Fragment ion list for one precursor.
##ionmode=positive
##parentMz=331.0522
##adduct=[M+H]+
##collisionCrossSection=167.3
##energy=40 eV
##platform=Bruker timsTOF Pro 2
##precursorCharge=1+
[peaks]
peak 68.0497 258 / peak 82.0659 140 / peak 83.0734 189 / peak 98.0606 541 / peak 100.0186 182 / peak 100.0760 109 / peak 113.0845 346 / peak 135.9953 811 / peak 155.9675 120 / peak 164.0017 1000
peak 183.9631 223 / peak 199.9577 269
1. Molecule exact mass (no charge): 330.0441
2. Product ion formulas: 199.9577 C7H3ClNO2S+, 135.9953 C7H3ClN+, 113.0845 C6H11NO+, 98.0606 C5H8NO+, 68.0497 C4H6N+
3. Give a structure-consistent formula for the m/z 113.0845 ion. C6H11NO+
4. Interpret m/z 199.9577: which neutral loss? C6H13NO2
5. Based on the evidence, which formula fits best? C13H15ClN2O4S
6. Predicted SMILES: COC1CC(CO)N(S(=O)(=O)c2ccc(C#N)cc2Cl)C1
